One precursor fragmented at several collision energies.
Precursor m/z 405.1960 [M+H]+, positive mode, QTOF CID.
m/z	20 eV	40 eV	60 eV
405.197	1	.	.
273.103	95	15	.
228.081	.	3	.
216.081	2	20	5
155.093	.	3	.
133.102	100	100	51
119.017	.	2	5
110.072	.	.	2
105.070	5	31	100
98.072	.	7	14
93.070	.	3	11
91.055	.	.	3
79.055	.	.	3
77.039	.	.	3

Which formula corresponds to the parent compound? C20H28N4O3S
Predicted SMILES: Cc1cccc(C(C)(C)NCC(=O)Nc2cc(C)nn2C2CCS(=O)(=O)C2)c1
